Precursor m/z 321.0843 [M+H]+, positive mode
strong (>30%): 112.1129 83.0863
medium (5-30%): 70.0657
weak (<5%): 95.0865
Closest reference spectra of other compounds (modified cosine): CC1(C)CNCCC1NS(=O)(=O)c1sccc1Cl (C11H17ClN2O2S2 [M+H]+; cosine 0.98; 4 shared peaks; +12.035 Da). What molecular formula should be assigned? C13H18ClFN2O2S. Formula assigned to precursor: C13H19ClFN2O2S+. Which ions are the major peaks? 112.1129 C7H14N+, 95.0865 C7H11+, 83.0863 C6H11+, 70.0657 C4H8N+. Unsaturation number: 5. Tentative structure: CC1(C)CNCCC1NS(=O)(=O)c1cc(F)cc(Cl)c1. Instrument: Bruker timsTOF Pro 2. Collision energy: 40 eV. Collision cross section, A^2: 174.9.
